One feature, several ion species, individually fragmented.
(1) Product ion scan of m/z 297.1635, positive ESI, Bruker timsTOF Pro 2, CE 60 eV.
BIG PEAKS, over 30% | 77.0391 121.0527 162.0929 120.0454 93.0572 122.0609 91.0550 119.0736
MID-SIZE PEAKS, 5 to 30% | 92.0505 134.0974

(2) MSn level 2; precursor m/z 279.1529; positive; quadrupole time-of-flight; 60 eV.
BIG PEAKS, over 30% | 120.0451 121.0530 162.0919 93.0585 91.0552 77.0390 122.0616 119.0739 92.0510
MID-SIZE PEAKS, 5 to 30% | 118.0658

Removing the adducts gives 296.1562 from 297.1635 as [M+H]+; 296.1562 from 279.1529 as [M+H-H2O]+.
{"formula": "C15H24N2O2S", "fragments": "from the [M+H]+ precursor, 121.0527 C7H7NO+; 119.0736 C8H9N+; 93.0572 C6H7N+; 91.0550 C7H7+; 77.0391 C6H5+", "smiles": "CSC(CO)C(C)NC(=O)c1cc(C)n(C2CC2)c1C", "name": "1-cyclopropyl-N-[4-hydroxy-3-(methylsulfanyl)butan-2-yl]-2,5-dimethyl-1H-pyrrole-3-carboxamide"}
